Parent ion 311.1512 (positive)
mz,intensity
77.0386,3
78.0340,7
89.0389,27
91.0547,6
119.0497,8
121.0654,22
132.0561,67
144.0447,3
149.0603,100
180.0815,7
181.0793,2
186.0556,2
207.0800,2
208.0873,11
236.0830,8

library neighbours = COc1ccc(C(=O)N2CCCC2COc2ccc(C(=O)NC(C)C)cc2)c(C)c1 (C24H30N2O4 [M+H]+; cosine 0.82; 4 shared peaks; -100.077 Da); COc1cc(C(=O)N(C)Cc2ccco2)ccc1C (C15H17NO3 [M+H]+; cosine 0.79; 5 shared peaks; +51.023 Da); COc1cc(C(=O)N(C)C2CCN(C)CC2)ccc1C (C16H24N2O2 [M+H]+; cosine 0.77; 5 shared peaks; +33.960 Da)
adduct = [M+H]+
formula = C17H18N4O2
fragments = 149.0603 C9H9O2+, 132.0561 C7H6N3+, 121.0654 C8H9O+, 119.0497 C8H7O+, 89.0389 C7H5+
diagnostic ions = 91.0547 = benzyl/tropylium; 77.0386 = phenyl
groups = amide; methoxy; benzene ring; pyridine
smiles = c1c(COC)cccc1C(=O)N(C)Cc1nnc2ccccn12
instrument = Bruker timsTOF Pro 2
collision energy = 40 eV
ccs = 178.5
